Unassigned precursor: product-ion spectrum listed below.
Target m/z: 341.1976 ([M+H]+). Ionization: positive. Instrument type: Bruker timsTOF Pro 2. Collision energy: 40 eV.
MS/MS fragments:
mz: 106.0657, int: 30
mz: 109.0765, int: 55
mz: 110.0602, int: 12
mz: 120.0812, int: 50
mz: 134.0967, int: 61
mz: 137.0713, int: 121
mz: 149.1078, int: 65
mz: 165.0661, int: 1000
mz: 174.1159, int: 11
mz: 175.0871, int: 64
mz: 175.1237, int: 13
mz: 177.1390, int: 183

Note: [M+H]+ assumed; M = 341.1976 - 1.0073 = 340.1903 Da.
Entry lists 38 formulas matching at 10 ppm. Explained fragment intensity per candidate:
C19H24N4O2 +1.2 ppm, 100%
C16H25FN4O3 -2.2 ppm, 100%
C17H29N2O3P -3.7 ppm, 100%
C18H29ClN2O2 -4.2 ppm, 96%
C16H28N4O2S -8.7 ppm, 100%
Rather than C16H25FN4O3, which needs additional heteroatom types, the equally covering C19H24N4O2 is selected (+1.2 ppm, RDBE 10).
Formulas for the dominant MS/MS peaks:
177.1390 C11H17N2+, loss of C8H8N2O2
175.0871 C10H11N2O+, loss of C9H14N2O
165.0661 C8H9N2O2+, loss of C11H16N2
149.1078 C9H13N2+, loss of C10H12N2O2
137.0713 C7H9N2O+, loss of C12H16N2O
Candidate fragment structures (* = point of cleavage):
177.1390 *N1CCCN(c2ccccc2)CC1
165.0661 *C(=O)Nc1c(C)ccn(C)c1=O
137.0713 *Nc1c(C)ccn(C)c1=O
Note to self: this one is Cc1ccn(C)c(=O)c1NC(=O)N1CCCN(c2ccccc2)CC1, C19H24N4O2.
